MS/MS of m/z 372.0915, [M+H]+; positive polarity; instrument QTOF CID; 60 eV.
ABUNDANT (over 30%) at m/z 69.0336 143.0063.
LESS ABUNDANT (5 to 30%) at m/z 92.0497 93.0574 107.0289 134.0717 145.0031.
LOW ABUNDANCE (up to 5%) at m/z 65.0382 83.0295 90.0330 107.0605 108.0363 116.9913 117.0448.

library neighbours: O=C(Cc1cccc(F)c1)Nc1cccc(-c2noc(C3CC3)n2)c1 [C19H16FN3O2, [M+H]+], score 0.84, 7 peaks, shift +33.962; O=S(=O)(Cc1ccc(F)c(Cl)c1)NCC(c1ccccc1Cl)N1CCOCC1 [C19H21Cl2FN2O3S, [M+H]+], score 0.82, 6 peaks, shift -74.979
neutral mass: 371.0837
candidate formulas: C12H15ClFN9S (-0.4 ppm), C19H15ClFN3O2 (+1.5 ppm), C12H18FNO11 (-5.8 ppm), C16H16ClF6N (-9.0 ppm); 132 CHNOPSFCl formulas within 10 ppm
formula: C19H15ClFN3O2
precursor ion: C19H16ClFN3O2+
fragments: 143.0063 C7H5ClF+; 134.0717 C7H8N3+; 107.0289 C7H4F+; 93.0574 C6H7N+; 92.0497 C6H6N+
groups: amide; benzene ring; aryl fluoride; aryl chloride
smiles: c1(Cl)cccc(F)c1CC(=O)Nc1cccc(-c2noc(C3CC3)n2)c1
